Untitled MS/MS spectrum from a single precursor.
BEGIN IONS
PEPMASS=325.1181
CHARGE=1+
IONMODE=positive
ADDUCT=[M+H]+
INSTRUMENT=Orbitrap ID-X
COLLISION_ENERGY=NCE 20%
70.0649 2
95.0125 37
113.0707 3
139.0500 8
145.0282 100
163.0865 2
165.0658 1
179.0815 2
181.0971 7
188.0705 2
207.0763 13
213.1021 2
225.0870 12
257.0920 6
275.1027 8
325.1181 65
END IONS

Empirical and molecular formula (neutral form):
C18H16N2O4
Predicted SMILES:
O=C(c1ccco1)N1CCN(C(=O)c2cc3ccccc3o2)CC1
